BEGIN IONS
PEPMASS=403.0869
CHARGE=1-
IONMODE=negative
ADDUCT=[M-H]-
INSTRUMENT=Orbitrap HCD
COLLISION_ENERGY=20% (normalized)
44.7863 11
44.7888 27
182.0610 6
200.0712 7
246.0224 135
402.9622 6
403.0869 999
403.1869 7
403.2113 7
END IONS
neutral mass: 404.0943
candidate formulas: C21H16N4O3S (-0.3 ppm), C15H22Cl2N6OS (-2.7 ppm), C14H19F3O10 (+2.8 ppm), C14H27ClFN2O2PS2 (+4.4 ppm); 105 CHNOPSFCl formulas within 5 ppm
formula: C21H16N4O3S
precursor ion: C21H15N4O3S-
fragments: 246.0224 C12H8NO3S-
rdbe: 16
smiles: CN1C(=O)c2cccc3c(S(=O)(=O)Nc4cc(-c5ccccc5)[nH]n4)ccc1c23
